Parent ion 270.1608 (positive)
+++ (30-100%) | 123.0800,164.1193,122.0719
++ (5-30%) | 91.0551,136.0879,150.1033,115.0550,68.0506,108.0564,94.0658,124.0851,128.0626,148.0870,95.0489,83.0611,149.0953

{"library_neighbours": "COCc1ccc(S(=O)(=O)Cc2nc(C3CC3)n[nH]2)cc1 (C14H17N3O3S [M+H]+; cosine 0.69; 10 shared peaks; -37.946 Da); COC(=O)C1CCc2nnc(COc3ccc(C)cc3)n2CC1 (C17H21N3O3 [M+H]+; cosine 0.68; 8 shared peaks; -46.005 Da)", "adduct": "[M+H]+", "candidate_formulas": "C16H19N3O (+2.6 ppm), C15H24ClNO (-4.2 ppm), C12H25ClFNO2 (-8.4 ppm); 12 CHNOPSFCl formulas within 10 ppm", "formula": "C16H19N3O", "precursor_ion": "C16H20N3O+", "fragments": "164.1193 C9H14N3+, 150.1033 C8H12N3+, 136.0879 C7H10N3+, 123.0800 C8H11O+, 122.0719 C6H8N3+, 115.0550 C9H7+, 108.0564 C5H6N3+, 91.0551 C7H7+", "diagnostic_ions": "91.0551 = benzyl/tropylium", "groups": "benzene ring", "smiles": "c1ccc(C2OCCC2c2nnc3n2CCCC3)cc1", "instrument": "Bruker timsTOF Pro 2", "collision_energy": "60 eV", "ccs": "161.0"}
